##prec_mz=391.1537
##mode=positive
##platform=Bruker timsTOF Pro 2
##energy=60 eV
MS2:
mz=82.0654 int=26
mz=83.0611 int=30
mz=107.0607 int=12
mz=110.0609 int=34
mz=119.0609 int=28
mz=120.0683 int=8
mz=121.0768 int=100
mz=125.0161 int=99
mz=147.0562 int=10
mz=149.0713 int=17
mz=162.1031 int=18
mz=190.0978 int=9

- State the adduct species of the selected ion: [M+H]+
- What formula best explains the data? C19H23ClN4O3
- Enter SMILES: COCCN1C(=O)CC(C(=O)NCc2ccccc2Cl)C1c1nccn1C
